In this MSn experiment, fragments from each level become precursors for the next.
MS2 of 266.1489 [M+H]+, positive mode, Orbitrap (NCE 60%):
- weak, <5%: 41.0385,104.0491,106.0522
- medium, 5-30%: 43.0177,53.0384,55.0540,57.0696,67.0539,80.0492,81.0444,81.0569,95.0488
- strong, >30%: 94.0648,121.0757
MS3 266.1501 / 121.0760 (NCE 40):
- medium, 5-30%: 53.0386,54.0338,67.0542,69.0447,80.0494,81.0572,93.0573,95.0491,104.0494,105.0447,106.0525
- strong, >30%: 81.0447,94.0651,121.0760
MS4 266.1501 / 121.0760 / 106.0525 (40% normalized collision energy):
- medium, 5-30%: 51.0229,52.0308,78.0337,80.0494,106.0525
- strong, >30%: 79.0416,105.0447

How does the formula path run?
C13H20N3O3+, minus C6H11NO3 gives C7H9N2+, minus CH3 gives C6H6N2+
Deduce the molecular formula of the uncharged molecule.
C13H19N3O3
What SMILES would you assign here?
O=C(NOC1CCOCC1)C1CCCc2ccnn21
